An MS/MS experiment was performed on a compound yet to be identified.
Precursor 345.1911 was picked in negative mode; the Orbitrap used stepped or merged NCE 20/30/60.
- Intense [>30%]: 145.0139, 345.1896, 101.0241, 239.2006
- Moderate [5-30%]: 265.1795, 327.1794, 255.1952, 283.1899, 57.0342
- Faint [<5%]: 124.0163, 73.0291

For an [M-H]- ion, the uncharged species has mass 345.1911 + 1.0073 = 346.1984 Da.
17 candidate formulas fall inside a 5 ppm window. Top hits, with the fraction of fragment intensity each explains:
C18H31FO3S +1.7 ppm, 55%
C17H30O7 -2.2 ppm, 100%
C14H30N6S2 +3.0 ppm, 54%
C12H27N8O2P -3.1 ppm, 59%
C18H34O2S2 -4.8 ppm, 65%
C17H30O7 explains m/z 101.0241 as C4H5O3-, a fragment for which C18H34O2S2 has no subformula.
On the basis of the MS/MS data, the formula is C17H30O7 (-2.2 ppm; 3 rings and double bonds).
Interpretation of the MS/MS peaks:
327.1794 C17H27O6-, loss of water (H2O)
283.1899 C16H27O4-, loss of CH2O3
265.1795 C16H25O3-, loss of CH4O4
255.1952 C15H27O3-, loss of C2H2O4
239.2006 C15H27O2-, loss of C2H2O5
145.0139 C5H5O5-, loss of C12H24O2
101.0241 C4H5O3-, loss of C13H24O4
57.0342 C3H5O-, loss of C14H24O6
Taken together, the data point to (3S,4S)-3-hydroxytetradecane-1,3,4-tricarboxylic acid (C17H30O7; CCCCCCCCCCC(C(=O)O)C(O)(CCC(=O)O)C(=O)O).
npclassifier: Fatty acids / Fatty Acids and Conjugates / Dicarboxylic acids
